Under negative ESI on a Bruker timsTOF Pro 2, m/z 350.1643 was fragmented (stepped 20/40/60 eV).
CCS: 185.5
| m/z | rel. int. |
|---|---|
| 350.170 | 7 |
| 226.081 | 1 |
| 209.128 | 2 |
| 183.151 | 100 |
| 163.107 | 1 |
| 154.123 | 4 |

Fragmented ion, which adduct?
[M-H]-
Monoisotopic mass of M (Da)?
351.1714
Which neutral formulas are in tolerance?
C18H26ClN3O2 (+0.6 ppm), C17H26N3O3P (+1.1 ppm), C16H30FNO2S2 (+3.9 ppm); 40 CHNOPSFCl formulas within 10 ppm
Give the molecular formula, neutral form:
C18H26ClN3O2
What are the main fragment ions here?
183.151 C10H19N2O-, 154.123 C9H16NO-
Which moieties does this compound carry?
amide; urea; benzene ring; aryl chloride
2D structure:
O=C(CC1CCCCC1)NCCNC(=O)NCc1ccccc1Cl
Best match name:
N-[2-({[(2-chlorophenyl)methyl]carbamoyl}amino)ethyl]-2-cyclohexylacetamide
